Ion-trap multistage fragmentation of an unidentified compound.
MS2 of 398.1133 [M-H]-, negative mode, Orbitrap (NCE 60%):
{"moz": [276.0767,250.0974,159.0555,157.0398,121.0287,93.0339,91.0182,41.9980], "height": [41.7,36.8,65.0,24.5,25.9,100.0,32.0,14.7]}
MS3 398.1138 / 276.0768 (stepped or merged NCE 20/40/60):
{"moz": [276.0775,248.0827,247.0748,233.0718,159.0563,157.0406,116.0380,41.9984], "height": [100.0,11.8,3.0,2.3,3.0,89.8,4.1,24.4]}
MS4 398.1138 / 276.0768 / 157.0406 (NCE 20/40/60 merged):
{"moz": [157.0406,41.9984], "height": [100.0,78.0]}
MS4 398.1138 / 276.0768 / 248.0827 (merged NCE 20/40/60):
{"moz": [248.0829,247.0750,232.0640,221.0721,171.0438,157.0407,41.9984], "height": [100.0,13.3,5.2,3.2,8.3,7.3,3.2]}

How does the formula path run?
C23H16N3O4-, minus C7H6O2 gives C16H10N3O2-, minus C7H5NO gives C9H5N2O-
C23H16N3O4-, minus C7H6O2 gives C16H10N3O2-, minus CO gives C15H10N3O-
Identify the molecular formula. C23H17N3O4
Which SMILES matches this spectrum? c12cc(C(=O)Nc3cccc(-n4c(C)nc5ccccc5c4=O)c3)ccc1OCO2
